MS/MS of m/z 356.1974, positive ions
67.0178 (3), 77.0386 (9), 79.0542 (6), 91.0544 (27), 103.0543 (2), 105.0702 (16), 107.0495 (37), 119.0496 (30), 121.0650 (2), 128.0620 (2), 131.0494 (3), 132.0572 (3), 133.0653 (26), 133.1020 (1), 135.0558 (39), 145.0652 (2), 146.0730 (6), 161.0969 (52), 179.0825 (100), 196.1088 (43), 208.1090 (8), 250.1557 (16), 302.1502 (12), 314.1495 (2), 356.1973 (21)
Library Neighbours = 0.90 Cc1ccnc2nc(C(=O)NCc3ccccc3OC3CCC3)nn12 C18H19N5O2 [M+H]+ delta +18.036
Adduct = [M+H]+
Formula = C20H25N3O3
Diagnostic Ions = 91.0544 = benzyl/tropylium; 77.0386 = phenyl
Rdbe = 10
Smiles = CC1Cc2c(C(=O)NCc3ccccc3OCC3CC3)n[nH]c2C(C)O1
Instrument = Bruker timsTOF Pro 2
Collision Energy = stepped 20/40/60 eV
Ccs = 189.4
